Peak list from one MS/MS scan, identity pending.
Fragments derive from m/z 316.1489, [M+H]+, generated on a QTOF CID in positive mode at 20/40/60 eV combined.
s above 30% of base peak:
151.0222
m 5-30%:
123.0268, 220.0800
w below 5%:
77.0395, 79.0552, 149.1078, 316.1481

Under [M+H]+, neutral M equals 316.1489 - 1.0073 = 315.1416 Da.
Elemental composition C17H21N3OS (+3.5 ppm, RDBE 9), picked from 34 formulas within 10 ppm.
How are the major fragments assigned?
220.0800 C12H14NOS+, loss of C5H8N2
151.0222 C8H7OS+, loss of C9H15N3
123.0268 C7H7S+, loss of C10H15N3O
The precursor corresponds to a C17H21N3OS species with structure Cc1[nH]nc(C)c1C1CCCN1C(=O)c1ccccc1SC.
Note: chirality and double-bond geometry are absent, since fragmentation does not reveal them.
